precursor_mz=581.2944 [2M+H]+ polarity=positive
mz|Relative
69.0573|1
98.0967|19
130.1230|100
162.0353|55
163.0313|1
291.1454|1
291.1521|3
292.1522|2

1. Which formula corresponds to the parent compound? C16H19FN2O2
2. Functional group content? amide, methoxy, benzene ring, indole, pyrrolidine, aryl fluoride
3. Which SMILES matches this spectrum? COCC1(C)CCN(C(=O)c2c[nH]c3cccc(F)c23)C1
4. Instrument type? Bruker timsTOF Pro 2
5. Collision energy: 60 eV
6. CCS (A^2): 237.5
